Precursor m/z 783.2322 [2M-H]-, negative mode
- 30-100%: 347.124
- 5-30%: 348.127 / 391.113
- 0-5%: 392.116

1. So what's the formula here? C19H21FN2O4S
2. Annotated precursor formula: C38H41F2N4O8S2-
3. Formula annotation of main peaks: 391.113 C19H20FN2O4S-, 347.124 C18H20FN2O2S-
4. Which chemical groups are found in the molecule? carboxylic acid; tertiary amine; sulfonamide; benzene ring; piperidine; aryl fluoride
5. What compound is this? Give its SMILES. C(=O)(O)c1ccc(S(=O)(=O)NC2CCN(Cc3ccccc3)CC2)cc1F
6. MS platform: Bruker timsTOF Pro 2
7. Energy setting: 40 eV
8. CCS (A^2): 275.7
